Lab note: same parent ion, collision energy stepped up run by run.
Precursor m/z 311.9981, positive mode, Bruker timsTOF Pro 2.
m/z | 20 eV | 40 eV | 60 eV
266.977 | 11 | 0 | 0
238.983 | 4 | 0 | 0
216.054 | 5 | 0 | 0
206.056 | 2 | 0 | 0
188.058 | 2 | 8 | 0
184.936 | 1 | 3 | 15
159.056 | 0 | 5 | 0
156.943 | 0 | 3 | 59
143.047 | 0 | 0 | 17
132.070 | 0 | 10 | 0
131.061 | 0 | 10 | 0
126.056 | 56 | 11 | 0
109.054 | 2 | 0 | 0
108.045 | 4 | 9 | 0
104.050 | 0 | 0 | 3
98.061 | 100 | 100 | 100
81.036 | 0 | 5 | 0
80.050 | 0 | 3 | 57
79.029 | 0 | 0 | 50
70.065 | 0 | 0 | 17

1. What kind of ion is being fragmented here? [M+H]+
2. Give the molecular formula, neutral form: C11H10BrN3O3
3. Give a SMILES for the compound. NC(=O)C1(c2nc(-c3ccc(Br)o3)no2)CCC1
4. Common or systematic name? 1-[3-(5-bromofuran-2-yl)-1,2,4-oxadiazol-5-yl]cyclobutane-1-carboxamide
